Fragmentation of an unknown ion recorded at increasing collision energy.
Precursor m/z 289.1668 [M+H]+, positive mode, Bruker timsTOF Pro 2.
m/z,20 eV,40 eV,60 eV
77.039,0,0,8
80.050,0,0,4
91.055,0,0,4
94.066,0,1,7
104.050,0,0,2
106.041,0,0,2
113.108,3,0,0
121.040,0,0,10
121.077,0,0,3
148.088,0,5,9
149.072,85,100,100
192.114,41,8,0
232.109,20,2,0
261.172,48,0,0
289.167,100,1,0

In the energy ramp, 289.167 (C15H21N4O2+) starts as the base peak and 149.072 (C8H9N2O+) ends as it.
1. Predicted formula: C15H20N4O2
2. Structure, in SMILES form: O=C(c1[nH]nc2c1CCCC2)N1CCN(C2CC2)C(=O)C1
